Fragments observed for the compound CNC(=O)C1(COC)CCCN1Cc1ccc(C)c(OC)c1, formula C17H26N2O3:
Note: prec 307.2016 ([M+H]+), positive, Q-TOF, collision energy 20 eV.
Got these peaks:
135.0812|100 (C9H11O+)
307.2024|29 (C17H27N2O3+)
248.1655|28 (C15H22NO2+)
114.0918|6 (C6H12NO+)
173.1290|5 (C8H17N2O2+)
171.1136|4 (C8H15N2O2+)
275.1761|3 (C16H23N2O2+)
